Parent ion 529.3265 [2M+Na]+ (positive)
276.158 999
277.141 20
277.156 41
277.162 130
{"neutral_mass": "253.1678", "formula": "C14H23NO3", "precursor_ion": "C28H46N2NaO6+", "instrument": "Bruker timsTOF Pro 2", "collision_energy": "20 eV", "ccs": "234.3"}
